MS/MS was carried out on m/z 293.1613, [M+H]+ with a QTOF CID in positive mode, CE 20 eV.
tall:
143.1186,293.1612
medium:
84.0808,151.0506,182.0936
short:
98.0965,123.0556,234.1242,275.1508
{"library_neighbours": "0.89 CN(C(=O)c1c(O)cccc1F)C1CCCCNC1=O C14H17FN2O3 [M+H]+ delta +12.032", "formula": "C14H20N4O3", "groups": "amide, lactam", "smiles": "Cc1nc(C(=O)N(C)C2CCCCNC2=O)c(=O)[nH]c1C"}
